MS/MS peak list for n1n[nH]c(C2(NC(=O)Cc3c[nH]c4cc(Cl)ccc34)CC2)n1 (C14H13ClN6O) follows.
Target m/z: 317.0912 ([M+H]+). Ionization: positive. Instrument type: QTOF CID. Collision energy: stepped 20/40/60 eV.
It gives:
101.0393[3],126.0785[14],128.0505[10],129.0572[6],164.0274[100]
